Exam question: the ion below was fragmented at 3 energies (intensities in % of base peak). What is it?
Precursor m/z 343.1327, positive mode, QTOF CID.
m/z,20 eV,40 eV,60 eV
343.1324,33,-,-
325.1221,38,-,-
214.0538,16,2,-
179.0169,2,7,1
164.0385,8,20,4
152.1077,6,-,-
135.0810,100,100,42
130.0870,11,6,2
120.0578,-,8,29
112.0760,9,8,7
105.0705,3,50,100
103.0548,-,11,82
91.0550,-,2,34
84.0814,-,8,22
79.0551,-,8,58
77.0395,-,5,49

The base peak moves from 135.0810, C9H11O+, at the lowest energy to 105.0705, C8H9+, at the highest.
ADDUCT: [M+H]+
FRAGMENTS: 325.1221 C15H21N2O4S+; 214.0538 C9H12NO3S+; 164.0385 C5H10NO3S+; 135.0810 C9H11O+; 130.0870 C6H12NO2+; 120.0578 C8H8O+; 105.0705 C8H9+; 103.0548 C8H7+
FORMULA: C15H22N2O5S
SMILES: COc1cccc(CCNS(=O)(=O)N2CCC(C(=O)O)CC2)c1
